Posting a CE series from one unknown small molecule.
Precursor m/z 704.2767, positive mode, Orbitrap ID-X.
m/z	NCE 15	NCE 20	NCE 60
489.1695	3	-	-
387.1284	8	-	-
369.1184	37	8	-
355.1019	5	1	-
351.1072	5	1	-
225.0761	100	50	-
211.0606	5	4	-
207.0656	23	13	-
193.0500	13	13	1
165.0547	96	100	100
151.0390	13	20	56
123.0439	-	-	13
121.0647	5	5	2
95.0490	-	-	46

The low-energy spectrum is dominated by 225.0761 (C11H13O5+), the high-energy spectrum by 165.0547 (C9H9O3+).
Q: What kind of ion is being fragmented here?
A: [M+NH4]+
Q: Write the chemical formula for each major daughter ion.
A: 369.1184 C17H21O9+; 225.0761 C11H13O5+; 207.0656 C11H11O4+; 193.0500 C10H9O4+; 165.0547 C9H9O3+; 151.0390 C8H7O3+; 123.0439 C7H7O2+; 95.0490 C6H7O+
Q: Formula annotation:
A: C31H42O17
Q: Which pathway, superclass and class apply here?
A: Terpenoids; Monoterpenoids
Q: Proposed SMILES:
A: CC=C1C(OC2OC(CO)C(O)C(O)C2O)OC=C(C(=O)OC)C1CC(=O)OCC1OC(OCCc2ccc(O)cc2)C(O)C(O)C1O
Q: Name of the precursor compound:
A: Nuezhenide
Q: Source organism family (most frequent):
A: Oleaceae
